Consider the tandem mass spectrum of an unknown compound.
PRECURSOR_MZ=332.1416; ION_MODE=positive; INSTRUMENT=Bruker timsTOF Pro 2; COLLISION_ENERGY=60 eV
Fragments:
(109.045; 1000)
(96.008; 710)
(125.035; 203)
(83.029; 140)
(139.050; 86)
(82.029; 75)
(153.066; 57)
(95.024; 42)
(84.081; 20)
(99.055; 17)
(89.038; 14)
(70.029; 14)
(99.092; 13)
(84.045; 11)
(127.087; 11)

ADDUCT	[M+H]+
NEUTRAL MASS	331.1332
PRECURSOR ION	C17H19FN3O3+
FRAGMENTS	125.035 C5H5N2O2+, 109.045 C7H6F+, 96.008 C4H2NO2+
DIAGNOSTIC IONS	109.045 = fluorobenzyl
FORMULA	C17H18FN3O3
RDBE	10
GROUPS	amide; benzene ring; aryl fluoride
SMILES	O=C(Cc1cccc(F)c1)N1CCCN(C(=O)c2ccon2)CC1
NAME	2-(3-fluorophenyl)-1-[4-(1,2-oxazole-3-carbonyl)-1,4-diazepan-1-yl]ethan-1-one
